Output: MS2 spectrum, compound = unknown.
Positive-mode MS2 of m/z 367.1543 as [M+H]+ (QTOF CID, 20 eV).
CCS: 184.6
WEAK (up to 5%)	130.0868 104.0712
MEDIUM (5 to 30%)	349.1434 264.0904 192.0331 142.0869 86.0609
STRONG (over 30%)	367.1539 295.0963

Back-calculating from [M+H]+, 367.1543 - 1.0073 yields a neutral mass of 366.1470 Da.
Formula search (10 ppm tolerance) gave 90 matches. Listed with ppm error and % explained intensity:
C15H22N6O3S -1.1 ppm, 100%
C16H28Cl2N2O3 -1.8 ppm, 100%
C12H20F2N6O5 +1.9 ppm, 100%
C14H26N2O7S +2.6 ppm, 100%
C17H23ClN4O3 +3.2 ppm, 100%
Tie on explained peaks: C17H23ClN4O3 vs C15H22N6O3S. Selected C17H23ClN4O3 at +3.2 ppm, RDBE 8.
Peak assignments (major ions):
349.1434 C17H22ClN4O2+, loss of water (H2O)
295.0963 C13H16ClN4O2+, loss of C4H8O
264.0904 C13H15ClN3O+, loss of C4H9NO2
192.0331 C9H7ClN3+, loss of C8H17NO3
142.0869 C7H12NO2+, loss of C10H12ClN3O
130.0868 C6H12NO2+, loss of C11H12ClN3O
86.0609 C4H8NO+, loss of C13H16ClN3O2
Fragmentation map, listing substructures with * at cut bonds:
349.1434 *C(COCC(=O)N(C)C)CN(CC(*)(C)C)c1ncc(C#N)cc1Cl
295.0963 *C(COCC(=O)N(C)C)CN(*)c1ncc(C#N)cc1Cl
264.0904 *CC1CN(c2ncc(C#N)cc2Cl)CC(C)(C)O1
130.0868 *C(*)COCC(=O)N(C)C
Taken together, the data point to O=C(COCC1CN(c2ncc(C#N)cc2Cl)CC(C)(C)O1)N(C)C (C17H23ClN4O3).
